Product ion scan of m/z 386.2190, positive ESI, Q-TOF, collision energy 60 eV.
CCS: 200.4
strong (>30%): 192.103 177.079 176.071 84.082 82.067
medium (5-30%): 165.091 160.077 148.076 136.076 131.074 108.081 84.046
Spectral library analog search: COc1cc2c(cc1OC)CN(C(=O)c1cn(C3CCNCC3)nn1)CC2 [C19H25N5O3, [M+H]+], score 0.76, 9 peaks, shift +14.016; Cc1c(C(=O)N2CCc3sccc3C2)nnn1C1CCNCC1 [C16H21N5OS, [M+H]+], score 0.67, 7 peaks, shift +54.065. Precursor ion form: [M+H]+. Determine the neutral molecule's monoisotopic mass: 385.2114. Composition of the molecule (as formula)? C20H27N5O3. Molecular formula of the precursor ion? C20H28N5O3+. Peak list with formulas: 192.103 C11H14NO2+; 176.071 C10H10NO2+; 82.067 C5H8N+. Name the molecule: 6,7-dimethoxy-2-[5-methyl-1-(piperidin-4-yl)-1H-1,2,3-triazole-4-carbonyl]-1,2,3,4-tetrahydroisoquinoline. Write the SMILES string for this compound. COc1cc2c(cc1OC)CN(C(=O)c1nnn(C3CCNCC3)c1C)CC2.
